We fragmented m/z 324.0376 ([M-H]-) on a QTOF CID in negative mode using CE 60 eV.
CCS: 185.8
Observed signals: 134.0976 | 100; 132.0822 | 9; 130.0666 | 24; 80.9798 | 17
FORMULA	C14H15NO4S2
SMILES	Cc1cccc(N(C)S(=O)(=O)c2cc(C(=O)O)cs2)c1C
